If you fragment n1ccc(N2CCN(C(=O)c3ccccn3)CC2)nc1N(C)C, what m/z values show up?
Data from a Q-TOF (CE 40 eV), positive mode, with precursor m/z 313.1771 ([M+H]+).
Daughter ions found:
Peak m/z | RA | label
78.034 | 0.383 | C5H4N+
105.045 | 0.206 | C6H5N2+
106.029 | 0.203 | C6H4NO+
122.071 | 0.065 | C6H8N3+
131.060 | 0.027 | C8H7N2+
139.098 | 0.042 | C6H11N4+
145.076 | 0.037 | C9H9N2+
149.071 | 0.393 | C8H9N2O+
163.098 | 0.024 | C8H11N4+
165.114 | 1.000 | C8H13N4+
175.087 | 0.071 | C10H11N2O+
191.129 | 0.071 | C10H15N4+
206.140 | 0.032 | C10H16N5+
270.135 | 0.051 | C14H16N5O+
295.167 | 0.065 | C16H19N6+
313.177 | 0.068 | C16H21N6O+
Collision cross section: 169.7
